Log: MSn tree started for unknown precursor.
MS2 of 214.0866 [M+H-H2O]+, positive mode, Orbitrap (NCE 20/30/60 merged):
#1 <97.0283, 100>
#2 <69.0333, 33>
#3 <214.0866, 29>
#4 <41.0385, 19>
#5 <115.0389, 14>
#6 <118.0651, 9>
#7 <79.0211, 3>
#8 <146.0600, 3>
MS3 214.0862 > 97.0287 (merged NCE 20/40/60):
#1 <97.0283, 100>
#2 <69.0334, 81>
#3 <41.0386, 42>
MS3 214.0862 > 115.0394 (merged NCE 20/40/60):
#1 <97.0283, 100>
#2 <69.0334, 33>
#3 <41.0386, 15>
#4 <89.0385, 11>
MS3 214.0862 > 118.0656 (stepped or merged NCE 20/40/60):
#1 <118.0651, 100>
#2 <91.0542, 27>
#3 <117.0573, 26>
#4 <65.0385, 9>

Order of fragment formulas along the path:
C13H12NO2+ -(C8H7N)-> C5H5O2+
C13H12NO2+ -(C5H4O2)-> C8H8N+
FORMULA: C13H13NO3
SMILES: C1c2ccccc2CN1C(=O)C1(C(=O)O)CC1
